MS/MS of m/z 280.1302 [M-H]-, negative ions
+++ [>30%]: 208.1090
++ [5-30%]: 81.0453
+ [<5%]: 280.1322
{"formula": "C13H19N3O4", "fragments": "208.1090 C10H14N3O2-; 81.0453 C4H5N2-", "smiles": "c1cnn(C)c1C(=O)N(CCC(=O)O)CC1CCCO1", "name": "3-[1-(1-methyl-1H-pyrazol-5-yl)-N-[(oxolan-2-yl)methyl]formamido]propanoic acid", "instrument": "Bruker timsTOF Pro 2", "collision_energy": "stepped 20/40/60 eV", "ccs": "185.6"}
